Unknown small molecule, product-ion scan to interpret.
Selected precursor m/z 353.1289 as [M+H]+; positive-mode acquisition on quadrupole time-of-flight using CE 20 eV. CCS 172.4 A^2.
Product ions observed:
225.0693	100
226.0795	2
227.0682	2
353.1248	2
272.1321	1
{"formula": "C15H20N4O4S", "smiles": "COCCc1noc(CN2CCCc3ccc(S(N)(=O)=O)cc32)n1"}
